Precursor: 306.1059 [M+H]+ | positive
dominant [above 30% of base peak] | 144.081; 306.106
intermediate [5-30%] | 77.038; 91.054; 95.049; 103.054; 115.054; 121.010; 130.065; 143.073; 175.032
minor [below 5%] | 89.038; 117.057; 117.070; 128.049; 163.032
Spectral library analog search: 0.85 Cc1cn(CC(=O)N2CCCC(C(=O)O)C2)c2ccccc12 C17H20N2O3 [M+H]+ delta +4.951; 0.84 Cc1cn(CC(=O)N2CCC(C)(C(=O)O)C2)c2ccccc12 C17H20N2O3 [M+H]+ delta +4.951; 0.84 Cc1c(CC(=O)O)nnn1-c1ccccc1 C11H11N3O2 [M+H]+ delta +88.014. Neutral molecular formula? C18H15N3S. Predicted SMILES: Cc1cc2ccccc2n1Cc1nnc(-c2ccccc2)s1. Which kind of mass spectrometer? Orbitrap ID-X, MSn scans merged into one pseudo-MS2. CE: stepped or merged NCE 20/30/40/60.
